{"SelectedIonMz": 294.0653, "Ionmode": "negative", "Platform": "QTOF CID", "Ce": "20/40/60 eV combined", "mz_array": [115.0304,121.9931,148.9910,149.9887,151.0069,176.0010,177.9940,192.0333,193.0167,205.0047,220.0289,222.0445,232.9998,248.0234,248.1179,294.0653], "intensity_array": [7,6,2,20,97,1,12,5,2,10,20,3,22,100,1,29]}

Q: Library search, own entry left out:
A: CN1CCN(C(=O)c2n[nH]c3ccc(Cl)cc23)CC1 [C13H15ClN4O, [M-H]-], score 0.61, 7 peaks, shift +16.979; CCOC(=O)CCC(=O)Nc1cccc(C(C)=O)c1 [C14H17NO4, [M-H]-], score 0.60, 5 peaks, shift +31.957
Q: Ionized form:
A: [M-H]-
Q: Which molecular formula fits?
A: C13H14ClN3O3
Q: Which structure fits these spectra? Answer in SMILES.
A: CCOC(=O)CN(C)C(=O)c1n[nH]c2ccc(Cl)cc12
